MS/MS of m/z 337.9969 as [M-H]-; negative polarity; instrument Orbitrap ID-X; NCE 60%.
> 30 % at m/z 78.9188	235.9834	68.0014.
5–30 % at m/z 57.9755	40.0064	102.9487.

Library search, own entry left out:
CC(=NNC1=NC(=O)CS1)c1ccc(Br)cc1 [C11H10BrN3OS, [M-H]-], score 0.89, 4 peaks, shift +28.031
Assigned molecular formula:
C13H14BrN3OS
Elemental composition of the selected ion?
C13H13BrN3OS-
Which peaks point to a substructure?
78.9188 = bromide
Can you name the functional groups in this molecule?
thioether, benzene ring, aryl bromide
Proposed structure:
CCC1SC(NN=C(C)c2ccc(Br)cc2)=NC1=O
